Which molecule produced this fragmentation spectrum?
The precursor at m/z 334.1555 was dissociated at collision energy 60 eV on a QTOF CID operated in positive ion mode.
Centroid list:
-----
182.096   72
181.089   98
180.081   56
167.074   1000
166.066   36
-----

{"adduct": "[M+H]+", "formula": "C20H19N3O2", "smiles": "Cc1cccc(C(NC(=O)c2cc(C3CC3)on2)c2ccccn2)c1"}
